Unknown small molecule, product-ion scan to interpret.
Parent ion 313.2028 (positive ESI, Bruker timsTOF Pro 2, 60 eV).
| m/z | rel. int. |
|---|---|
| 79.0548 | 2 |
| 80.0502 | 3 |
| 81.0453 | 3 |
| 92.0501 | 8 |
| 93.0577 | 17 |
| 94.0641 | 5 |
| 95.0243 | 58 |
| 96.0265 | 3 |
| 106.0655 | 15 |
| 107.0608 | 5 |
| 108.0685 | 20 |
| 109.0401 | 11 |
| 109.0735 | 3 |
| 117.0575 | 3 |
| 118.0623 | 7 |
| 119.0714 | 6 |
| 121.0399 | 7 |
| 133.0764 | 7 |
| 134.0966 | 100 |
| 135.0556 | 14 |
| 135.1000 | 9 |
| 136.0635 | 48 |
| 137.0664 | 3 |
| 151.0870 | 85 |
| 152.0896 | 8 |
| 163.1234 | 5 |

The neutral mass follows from [M+H]+ as 313.2028 - 1.0073 = 312.1955 Da.
Filtering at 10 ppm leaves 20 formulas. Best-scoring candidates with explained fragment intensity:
C18H24N4O +1.6 ppm, 90%
C15H25FN4O2 -2.0 ppm, 90%
C16H29N2O2P -3.7 ppm, 91%
Candidate C18H24N4O preferred (+1.6 ppm, RDBE 9); candidates such as C16H29N2O2P achieve the same coverage only with more heteroatom kinds.
With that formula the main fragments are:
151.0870 C8H11N2O+, loss of C10H14N2
136.0635 C7H8N2O+, loss of C11H17N2
135.0556 C7H7N2O+, loss of C11H18N2
134.0966 C9H12N+, loss of C9H13N3O
108.0685 C6H8N2+, loss of C12H17N2O
106.0655 C7H8N+, loss of C11H17N3O
95.0243 C4H3N2O+, loss of C14H22N2
93.0577 C6H7N+, loss of C12H18N3O
92.0501 C6H6N+, loss of C12H19N3O
Fragment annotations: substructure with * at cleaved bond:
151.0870 *C(=O)c1c[nH]nc1C(C)(C)C
95.0243 *C(=O)c1c[nH]nc1*
93.0577 *C(*)c1ccccn1
92.0501 *C(*)c1ccccn1
Annotation: CC(C)(C)c1n[nH]cc1C(=O)N1CCCC(c2ccccn2)C1, C18H24N4O
Spatial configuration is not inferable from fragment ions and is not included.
